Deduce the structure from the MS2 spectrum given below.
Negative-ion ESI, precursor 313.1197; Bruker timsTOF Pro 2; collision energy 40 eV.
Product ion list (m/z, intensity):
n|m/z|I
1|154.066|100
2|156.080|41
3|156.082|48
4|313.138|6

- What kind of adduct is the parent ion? [M-H]-
- Top-ranked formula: C17H18N2O4
- Structure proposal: Cn1c(C(=O)N2CCOC(C(=O)O)C2)ccc1-c1ccccc1
